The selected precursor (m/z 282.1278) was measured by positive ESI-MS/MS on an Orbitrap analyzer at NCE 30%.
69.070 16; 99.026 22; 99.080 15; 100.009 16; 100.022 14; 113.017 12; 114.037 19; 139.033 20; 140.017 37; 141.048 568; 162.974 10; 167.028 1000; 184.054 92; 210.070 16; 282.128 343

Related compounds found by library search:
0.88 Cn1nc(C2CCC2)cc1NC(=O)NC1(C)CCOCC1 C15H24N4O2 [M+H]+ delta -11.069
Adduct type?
[M+H]+
Which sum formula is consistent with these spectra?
C13H19N3O2S
Major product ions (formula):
184.054 C7H10N3OS+, 167.028 C7H7N2OS+, 141.048 C6H9N2S+, 140.017 C6H6NOS+
Determine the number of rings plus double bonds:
6
Which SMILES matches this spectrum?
CC(NC(=O)c1cnc(NC2CC2)s1)C1CCOC1
